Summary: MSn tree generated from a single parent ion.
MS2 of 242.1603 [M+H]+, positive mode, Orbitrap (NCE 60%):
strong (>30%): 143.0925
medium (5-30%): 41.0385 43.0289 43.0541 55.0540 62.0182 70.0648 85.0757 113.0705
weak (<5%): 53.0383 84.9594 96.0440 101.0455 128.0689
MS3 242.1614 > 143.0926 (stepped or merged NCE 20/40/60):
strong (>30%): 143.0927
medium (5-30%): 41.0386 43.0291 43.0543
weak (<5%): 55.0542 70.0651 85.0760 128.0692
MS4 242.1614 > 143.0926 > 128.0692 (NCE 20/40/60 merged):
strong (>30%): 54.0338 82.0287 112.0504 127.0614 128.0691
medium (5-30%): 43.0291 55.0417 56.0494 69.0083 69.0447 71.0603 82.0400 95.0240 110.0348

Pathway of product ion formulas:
C10H20N5O2+ -(C5H9NO)-> C5H11N4O+ -(CH3)-> C4H8N4O+
FORMULA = C10H19N5O2
CLASS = Azoles / Triazoles
NAME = Amicarbazone
SMILES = CC(C)c1nn(C(=O)NC(C)(C)C)c(=O)n1N
